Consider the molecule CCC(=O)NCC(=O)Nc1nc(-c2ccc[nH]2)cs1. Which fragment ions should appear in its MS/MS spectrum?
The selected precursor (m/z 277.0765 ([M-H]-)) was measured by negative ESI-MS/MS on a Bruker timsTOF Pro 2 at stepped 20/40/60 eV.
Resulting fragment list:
mz_values: [91.030, 98.036, 112.040, 120.999, 122.007, 137.018, 154.062, 163.021, 164.029, 187.062, 221.050, 277.076]
intensity_values: [31, 9, 9, 2, 3, 50, 4, 3, 100, 16, 28, 50]
CCS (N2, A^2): 167.7
